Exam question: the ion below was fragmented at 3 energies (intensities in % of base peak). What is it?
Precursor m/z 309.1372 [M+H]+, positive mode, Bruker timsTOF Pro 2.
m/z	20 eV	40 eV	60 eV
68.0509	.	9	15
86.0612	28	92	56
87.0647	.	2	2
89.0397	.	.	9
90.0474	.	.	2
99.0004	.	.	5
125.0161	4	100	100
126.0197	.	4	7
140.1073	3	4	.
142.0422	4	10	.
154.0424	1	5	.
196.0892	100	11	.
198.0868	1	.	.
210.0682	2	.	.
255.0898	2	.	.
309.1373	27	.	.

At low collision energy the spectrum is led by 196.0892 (C11H15ClN+); at high energy, 125.0161 (C7H6Cl+) takes over.
Question: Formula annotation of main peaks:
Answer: 196.0892 C11H15ClN+, 142.0422 C7H9ClN+, 125.0161 C7H6Cl+, 86.0612 C4H8NO+, 68.0509 C4H6N+
Question: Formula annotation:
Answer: C16H21ClN2O2
Question: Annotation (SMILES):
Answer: O=C(C1CC(O)CN1)N(Cc1ccccc1Cl)CC1CC1
